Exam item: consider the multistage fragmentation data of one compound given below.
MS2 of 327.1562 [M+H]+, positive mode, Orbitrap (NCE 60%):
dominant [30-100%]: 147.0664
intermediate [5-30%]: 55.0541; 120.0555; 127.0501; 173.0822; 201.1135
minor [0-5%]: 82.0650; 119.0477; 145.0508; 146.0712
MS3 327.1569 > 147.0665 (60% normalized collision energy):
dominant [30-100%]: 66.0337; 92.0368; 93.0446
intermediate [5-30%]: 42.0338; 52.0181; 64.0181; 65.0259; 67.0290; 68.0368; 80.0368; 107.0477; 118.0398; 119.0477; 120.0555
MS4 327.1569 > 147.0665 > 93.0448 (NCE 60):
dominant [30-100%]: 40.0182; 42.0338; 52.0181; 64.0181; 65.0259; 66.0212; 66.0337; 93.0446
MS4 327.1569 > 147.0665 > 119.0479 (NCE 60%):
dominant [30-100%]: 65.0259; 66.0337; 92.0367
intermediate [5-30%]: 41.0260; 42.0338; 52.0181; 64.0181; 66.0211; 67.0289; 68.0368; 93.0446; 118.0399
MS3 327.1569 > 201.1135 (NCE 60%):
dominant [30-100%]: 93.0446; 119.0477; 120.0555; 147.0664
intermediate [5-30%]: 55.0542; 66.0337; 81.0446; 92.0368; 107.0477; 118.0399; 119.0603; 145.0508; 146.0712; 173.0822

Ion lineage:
C16H19N6O2+ -(C9H12N2O2)-> C7H7N4+ -(C2H2N2)-> C5H5N2+
C16H19N6O2+ -(C9H12N2O2)-> C7H7N4+ -(CH2N)-> C6H5N3+
C16H19N6O2+ -(C5H6N2O2)-> C11H13N4+
1. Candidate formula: C16H18N6O2
2. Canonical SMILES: COc1cnc(OC2CCN(c3ccc4nccn4n3)CC2)nc1
3. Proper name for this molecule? 2-[(1-{imidazo[1,2-b]pyridazin-6-yl}piperidin-4-yl)oxy]-5-methoxypyrimidine
